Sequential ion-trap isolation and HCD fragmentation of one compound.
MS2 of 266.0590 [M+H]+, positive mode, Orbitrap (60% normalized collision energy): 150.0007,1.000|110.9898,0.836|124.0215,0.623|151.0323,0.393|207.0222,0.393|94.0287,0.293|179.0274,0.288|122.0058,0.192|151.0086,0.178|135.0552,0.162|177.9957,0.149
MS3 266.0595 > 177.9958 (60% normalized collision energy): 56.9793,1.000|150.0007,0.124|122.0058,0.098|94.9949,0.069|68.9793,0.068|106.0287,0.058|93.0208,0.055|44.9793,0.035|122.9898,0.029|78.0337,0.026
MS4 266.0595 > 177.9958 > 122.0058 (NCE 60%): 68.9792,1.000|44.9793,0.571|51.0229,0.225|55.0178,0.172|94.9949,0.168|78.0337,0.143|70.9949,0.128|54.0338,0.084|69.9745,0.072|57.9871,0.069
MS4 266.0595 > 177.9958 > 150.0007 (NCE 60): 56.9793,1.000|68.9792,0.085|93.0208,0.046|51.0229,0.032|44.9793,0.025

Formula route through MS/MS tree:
C11H12N3O3S+ -(C3H8N2O)-> C8H4NO2S+ -(C2O2)-> C6H4NS+
C11H12N3O3S+ -(C3H8N2O)-> C8H4NO2S+ -(CO)-> C7H4NOS+
1. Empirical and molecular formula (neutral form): C11H11N3O3S
2. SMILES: N(CC(=O)NC)C(=O)c1cnc(-c2ccco2)s1
